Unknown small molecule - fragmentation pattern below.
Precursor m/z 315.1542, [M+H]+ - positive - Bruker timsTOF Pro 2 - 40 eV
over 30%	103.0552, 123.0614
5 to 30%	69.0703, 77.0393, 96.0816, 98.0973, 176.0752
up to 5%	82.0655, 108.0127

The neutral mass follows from [M+H]+ as 315.1542 - 1.0073 = 314.1469 Da.
Elemental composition C15H23FN2O2S (+1.6 ppm, RDBE 5), picked from 37 formulas within 10 ppm.
Diagnostic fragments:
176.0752 C7H14NO2S+, loss of C8H10FN
123.0614 C8H8F+, loss of C7H16N2O2S
108.0127 C2H6NO2S+, loss of C13H18FN
98.0973 C6H12N+, loss of C9H12FNO2S
96.0816 C6H10N+, loss of C9H14FNO2S
69.0703 C5H9+, loss of C10H15FN2O2S
Rough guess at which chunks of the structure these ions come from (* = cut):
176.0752 *C1CCN(S(C)(=O)=O)CC1C
123.0614 *C(C)c1cccc(F)c1
98.0973 *C1CCN(*)CC1C
96.0816 *C1CCN(*)CC1C
Note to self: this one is C1CC(NC(C)c2cccc(F)c2)C(C)CN1S(C)(=O)=O, C15H23FN2O2S.
